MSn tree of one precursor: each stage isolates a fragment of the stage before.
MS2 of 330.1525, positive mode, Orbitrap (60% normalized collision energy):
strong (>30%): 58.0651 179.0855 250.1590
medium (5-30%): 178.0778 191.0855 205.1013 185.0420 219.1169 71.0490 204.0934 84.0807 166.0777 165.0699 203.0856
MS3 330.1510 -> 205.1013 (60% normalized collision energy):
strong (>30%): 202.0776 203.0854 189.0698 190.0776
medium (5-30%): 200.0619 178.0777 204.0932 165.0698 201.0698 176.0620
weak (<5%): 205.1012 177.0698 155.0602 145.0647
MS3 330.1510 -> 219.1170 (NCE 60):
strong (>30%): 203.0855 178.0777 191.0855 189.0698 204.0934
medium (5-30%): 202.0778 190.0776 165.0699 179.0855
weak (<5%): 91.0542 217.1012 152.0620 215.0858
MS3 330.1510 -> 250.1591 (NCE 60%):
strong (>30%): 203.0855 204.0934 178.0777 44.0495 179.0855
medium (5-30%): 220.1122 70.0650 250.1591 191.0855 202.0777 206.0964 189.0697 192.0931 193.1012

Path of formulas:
C19H24NO2S+ -(C3H11NO2S)-> C16H13+
C19H24NO2S+ -(C2H9NO2S)-> C17H15+
C19H24NO2S+ -(CH4O2S)-> C18H20N+
ADDUCT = [M+H]+
FORMULA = C19H23NO2S
SMILES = CN(C)CCCC1c2ccccc2-c2ccccc2CS1(=O)=O
